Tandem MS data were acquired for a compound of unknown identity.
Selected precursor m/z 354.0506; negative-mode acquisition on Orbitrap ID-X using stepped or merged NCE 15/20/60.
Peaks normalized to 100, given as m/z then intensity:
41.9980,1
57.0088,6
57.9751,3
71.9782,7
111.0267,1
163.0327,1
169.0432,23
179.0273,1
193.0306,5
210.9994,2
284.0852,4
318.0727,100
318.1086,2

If [M+Cl]- is correct, the neutral compound is 354.0506 - 34.9694 = 319.0812 Da.
32 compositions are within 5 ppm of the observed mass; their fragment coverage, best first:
C15H17N3OS2 -0.3 ppm, 99%
C9H16F3N3O4S -0.5 ppm, 99%
C12H15F2N3O3S +3.1 ppm, 99%
C8H14FN9S2 +4.5 ppm, 94%
Result: C15H17N3OS2 (-0.3 ppm, RDBE 9). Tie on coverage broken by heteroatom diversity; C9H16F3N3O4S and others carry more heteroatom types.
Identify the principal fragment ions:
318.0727 C15H16N3OS2-, loss of hydrogen chloride (ClH)
71.9782 CN2S-, loss of C14H17ClNOS
57.9751 CNS-, loss of C14H17ClN2OS
57.0088 CHN2O-, loss of C14H16ClNS2
Pieces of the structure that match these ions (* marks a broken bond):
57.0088 *NNC(*)=O
Confirmed: CCc1cc(C(=O)NNC(=S)NCc2ccccc2)cs1 (C15H17N3OS2).
